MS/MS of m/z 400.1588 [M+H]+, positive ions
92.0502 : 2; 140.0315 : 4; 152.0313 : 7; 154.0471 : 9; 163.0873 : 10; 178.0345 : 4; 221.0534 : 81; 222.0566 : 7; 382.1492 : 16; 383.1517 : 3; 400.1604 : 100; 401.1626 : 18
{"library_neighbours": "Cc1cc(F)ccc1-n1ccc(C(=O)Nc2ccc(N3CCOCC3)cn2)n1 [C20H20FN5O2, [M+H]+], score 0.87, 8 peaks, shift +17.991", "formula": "C20H19F2N5O2", "fragments": "382.1492 C20H18F2N5O+; 221.0534 C11H7F2N2O+", "smiles": "Cc1cc(C(=O)Nc2ccc(N3CCOCC3)cn2)nn1-c1c(F)cccc1F", "instrument": "Bruker timsTOF Pro 2", "collision_energy": "stepped 20/40/60 eV", "ccs": "200.6"}
